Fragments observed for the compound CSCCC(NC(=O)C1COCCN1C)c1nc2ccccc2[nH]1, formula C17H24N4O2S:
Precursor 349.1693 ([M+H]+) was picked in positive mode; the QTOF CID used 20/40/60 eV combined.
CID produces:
[70.0661,6];[72.0817,3];[100.0761,100];[157.0765,3];[205.0799,3];[222.1065,6];[349.1697,47]
CCS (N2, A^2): 183.2
